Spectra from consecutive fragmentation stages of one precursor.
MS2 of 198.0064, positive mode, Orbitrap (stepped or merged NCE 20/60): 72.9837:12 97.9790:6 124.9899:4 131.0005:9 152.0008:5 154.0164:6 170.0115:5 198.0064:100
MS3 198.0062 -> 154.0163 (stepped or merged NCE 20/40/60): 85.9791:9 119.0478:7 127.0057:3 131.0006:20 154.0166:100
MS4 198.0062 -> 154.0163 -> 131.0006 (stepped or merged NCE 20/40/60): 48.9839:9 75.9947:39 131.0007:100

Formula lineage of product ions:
C7H5ClN3O2+ -(CO2)-> C6H5ClN3+
Q: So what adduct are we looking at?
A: [M+H]+
Q: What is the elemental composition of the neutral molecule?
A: C7H4ClN3O2
Q: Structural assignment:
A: O=C(O)c1cn2cc(Cl)cnc2n1
